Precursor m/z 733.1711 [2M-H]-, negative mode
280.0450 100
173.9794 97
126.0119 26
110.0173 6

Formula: C17H18FNO5S
Fragments: 280.0450 C13H11FNO3S-, 173.9794 C6H3FO3S-, 110.0173 C6H3FO-
Rdbe: 9
Groups: carboxylic acid, aniline nitrogen, sulfonamide, benzene ring, aryl fluoride
Smiles: CN(c1ccccc1)S(=O)(=O)c1ccc(OCCCC(=O)O)c(F)c1
Name: 4-{2-fluoro-4-[methyl(phenyl)sulfamoyl]phenoxy}butanoic acid
Instrument: Bruker timsTOF Pro 2
Collision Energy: 60 eV
Ccs: 249.0
